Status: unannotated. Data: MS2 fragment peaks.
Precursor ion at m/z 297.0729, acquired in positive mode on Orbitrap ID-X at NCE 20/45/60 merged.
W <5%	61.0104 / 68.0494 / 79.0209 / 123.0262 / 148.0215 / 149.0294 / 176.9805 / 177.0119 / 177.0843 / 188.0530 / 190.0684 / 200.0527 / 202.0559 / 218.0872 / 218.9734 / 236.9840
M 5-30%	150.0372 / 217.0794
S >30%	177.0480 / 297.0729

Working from [M+H]+: M = 297.0729 - 1.0073 = 296.0656 Da.
Candidates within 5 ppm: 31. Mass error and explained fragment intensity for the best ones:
C7H15F3N2O5S +0.8 ppm, 85%
C13H16N2O2S2 +1.0 ppm, 96%
C6H13F4N4O3P -1.7 ppm, 83%
C8H11F3N6OS -3.7 ppm, 95%
m/z 218.0872 is explained by C13H16N2O2S2 as C12H14N2S+; no subformula of C8H11F3N6OS matches it.
C13H16N2O2S2 explains the most fragment signal, so it is taken as the formula (+1.0 ppm, 7 rings plus double bonds).
Peak-by-peak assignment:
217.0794 C12H13N2S+, loss of CH4O2S
177.0480 C9H9N2S+, loss of C4H8O2S
150.0372 C8H8NS+, loss of C5H9NO2S
Best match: Cc1cccc2nc(N3CCC(S(C)(=O)=O)C3)sc12 [C13H16N2O2S2]
